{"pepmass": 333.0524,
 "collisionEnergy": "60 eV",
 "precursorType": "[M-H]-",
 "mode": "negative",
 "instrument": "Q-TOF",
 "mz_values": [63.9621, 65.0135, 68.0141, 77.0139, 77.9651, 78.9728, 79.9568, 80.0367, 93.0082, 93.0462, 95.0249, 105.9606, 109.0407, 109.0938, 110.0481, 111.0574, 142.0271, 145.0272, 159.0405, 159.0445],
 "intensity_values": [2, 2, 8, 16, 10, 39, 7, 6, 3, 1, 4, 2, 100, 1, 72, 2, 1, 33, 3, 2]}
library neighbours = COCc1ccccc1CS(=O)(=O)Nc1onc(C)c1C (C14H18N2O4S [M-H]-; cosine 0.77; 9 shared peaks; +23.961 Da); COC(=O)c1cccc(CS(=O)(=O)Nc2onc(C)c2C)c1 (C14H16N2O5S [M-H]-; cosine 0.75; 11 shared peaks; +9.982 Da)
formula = C13H13F3N2O3S
fragments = 145.0272 C7H4F3-, 110.0481 C5H6N2O-, 109.0407 C5H5N2O-, 95.0249 C4H3N2O-, 79.9568 O3S-, 78.9728 HNO2S-, 77.9651 NO2S-, 77.0139 C4HN2-
smiles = Cc1noc(NS(=O)(=O)Cc2ccccc2C(F)(F)F)c1C
name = N-(3,4-dimethyl-1,2-oxazol-5-yl)-1-[2-(trifluoromethyl)phenyl]methanesulfonamide
